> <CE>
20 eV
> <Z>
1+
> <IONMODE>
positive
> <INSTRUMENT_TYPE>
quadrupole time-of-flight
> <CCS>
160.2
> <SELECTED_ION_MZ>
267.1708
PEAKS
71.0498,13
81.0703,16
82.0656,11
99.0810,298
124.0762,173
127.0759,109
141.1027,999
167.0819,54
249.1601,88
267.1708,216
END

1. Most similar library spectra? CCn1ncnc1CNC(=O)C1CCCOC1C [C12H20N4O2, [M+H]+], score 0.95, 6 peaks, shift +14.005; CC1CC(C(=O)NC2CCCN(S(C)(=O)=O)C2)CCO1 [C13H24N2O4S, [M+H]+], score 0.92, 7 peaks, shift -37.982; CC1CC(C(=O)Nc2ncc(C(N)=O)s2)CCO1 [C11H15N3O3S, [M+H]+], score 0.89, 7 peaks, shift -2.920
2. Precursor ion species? [M+H]+
3. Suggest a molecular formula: C14H22N2O3
4. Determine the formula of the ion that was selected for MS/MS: C14H23N2O3+
5. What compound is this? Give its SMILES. Cc1noc(C)c1CCNC(=O)C1CCCOC1C
6. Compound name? N-[2-(3,5-dimethyl-1,2-oxazol-4-yl)ethyl]-2-methyloxane-3-carboxamide
